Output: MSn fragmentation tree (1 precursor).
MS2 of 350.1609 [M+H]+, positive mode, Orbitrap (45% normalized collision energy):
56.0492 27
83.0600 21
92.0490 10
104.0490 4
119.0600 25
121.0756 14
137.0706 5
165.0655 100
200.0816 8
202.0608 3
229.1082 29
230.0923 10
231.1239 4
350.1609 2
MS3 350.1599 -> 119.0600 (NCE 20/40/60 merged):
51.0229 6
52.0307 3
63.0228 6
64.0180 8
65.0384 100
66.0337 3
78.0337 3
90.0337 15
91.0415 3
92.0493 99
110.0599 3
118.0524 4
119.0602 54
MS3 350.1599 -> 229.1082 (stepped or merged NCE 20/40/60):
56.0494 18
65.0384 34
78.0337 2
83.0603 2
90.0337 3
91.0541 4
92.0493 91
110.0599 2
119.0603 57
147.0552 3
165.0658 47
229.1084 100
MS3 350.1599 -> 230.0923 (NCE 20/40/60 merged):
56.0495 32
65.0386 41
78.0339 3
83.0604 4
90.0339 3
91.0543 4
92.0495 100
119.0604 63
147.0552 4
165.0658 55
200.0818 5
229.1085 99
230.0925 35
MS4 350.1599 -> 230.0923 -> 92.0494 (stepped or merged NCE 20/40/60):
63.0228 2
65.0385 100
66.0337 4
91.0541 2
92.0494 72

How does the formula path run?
C19H20N5O2+ -(C12H13N3O2)-> C7H7N2+
C19H20N5O2+ -(C7H8N2)-> C12H12N3O2+
{"formula": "C19H19N5O2", "smiles": "Cc1c(NC(=O)c2cc3c(nn2)CCC3)c(=O)n(-c2ccccc2)n1C"}
